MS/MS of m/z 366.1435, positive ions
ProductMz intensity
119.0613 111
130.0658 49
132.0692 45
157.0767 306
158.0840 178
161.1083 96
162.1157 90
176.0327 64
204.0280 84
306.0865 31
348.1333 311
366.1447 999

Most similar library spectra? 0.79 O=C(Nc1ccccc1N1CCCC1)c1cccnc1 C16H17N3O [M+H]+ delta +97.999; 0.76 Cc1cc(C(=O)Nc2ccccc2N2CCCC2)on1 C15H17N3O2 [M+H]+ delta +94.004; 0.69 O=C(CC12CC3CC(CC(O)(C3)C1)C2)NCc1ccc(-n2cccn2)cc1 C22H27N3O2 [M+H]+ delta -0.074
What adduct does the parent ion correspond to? [M+H]+
What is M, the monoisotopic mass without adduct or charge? 365.1351
Formulas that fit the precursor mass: C18H18F3N3O2 (+3.0 ppm), C17H26ClF2NOS (-8.1 ppm), C17H24N3O2PS (+9.7 ppm); 88 CHNOPSFCl formulas within 10 ppm
Which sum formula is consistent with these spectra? C18H18F3N3O2
Major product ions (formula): 348.1333 C18H17F3N3O+, 306.0865 C15H11F3N3O+, 204.0280 C8H5F3NO2+, 176.0327 C7H5F3NO+, 162.1157 C10H14N2+, 158.0840 C10H10N2+
IHD? 10
Present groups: amide; aniline nitrogen; benzene ring; pyridine; pyrrolidine; trifluoromethyl
Structure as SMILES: O=C(Nc1ccccc1N1CCCC1)c1ccnc(OCC(F)(F)F)c1
MS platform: Bruker timsTOF Pro 2
Energy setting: 20/40/60 eV combined
CCS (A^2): 187.9
